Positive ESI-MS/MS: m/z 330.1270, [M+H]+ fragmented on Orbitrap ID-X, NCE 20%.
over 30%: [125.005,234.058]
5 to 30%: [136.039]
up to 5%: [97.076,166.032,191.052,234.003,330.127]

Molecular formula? C17H19N3O2S. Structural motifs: amide, furan, thiophene, pyrazole. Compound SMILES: Cc1csc(C(=O)NCC(c2ccco2)n2nc(C)cc2C)c1.
